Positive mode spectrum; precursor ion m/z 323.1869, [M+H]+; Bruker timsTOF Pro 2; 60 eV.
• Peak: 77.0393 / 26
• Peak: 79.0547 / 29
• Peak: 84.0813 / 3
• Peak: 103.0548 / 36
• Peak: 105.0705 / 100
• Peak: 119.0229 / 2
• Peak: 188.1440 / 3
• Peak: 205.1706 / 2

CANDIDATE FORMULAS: C19H22N4O (+0.8 ppm), C11H23F5N4O (+1.3 ppm), C9H23FN10S (-4.9 ppm), C16H28F2O2S (+5.6 ppm), C14H28FN2O3P (-7.9 ppm); 26 CHNOPSFCl formulas within 10 ppm
FORMULA: C19H22N4O
SMILES: N#Cc1c[nH]c(C(=O)NCC2CCN(CCc3ccccc3)C2)c1
NAME: 4-cyano-N-{[1-(2-phenylethyl)pyrrolidin-3-yl]methyl}-1H-pyrrole-2-carboxamide
